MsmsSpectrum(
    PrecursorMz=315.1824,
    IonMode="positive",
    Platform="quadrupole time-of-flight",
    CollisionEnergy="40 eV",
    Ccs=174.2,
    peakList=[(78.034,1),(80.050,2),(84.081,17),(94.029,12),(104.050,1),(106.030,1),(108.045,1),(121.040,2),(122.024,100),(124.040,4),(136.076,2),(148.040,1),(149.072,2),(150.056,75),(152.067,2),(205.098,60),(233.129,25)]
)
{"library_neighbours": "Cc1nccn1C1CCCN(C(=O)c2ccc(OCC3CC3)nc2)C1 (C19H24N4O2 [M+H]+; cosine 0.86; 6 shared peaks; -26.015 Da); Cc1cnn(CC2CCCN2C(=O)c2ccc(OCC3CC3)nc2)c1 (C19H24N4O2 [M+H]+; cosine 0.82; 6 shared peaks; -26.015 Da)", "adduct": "[M+H]+", "formula": "C17H22N4O2", "fragments": "233.129 C13H17N2O2+, 205.098 C11H13N2O2+, 150.056 C8H8NO2+, 124.040 C6H6NO2+, 122.024 C6H4NO2+, 94.029 C5H4NO+, 84.081 C5H10N+", "groups": "amide, pyridine, pyrrolidine, pyrazole", "smiles": "CCOc1ncccc1C(=O)N1CCCC1Cn1cc(C)cn1"}
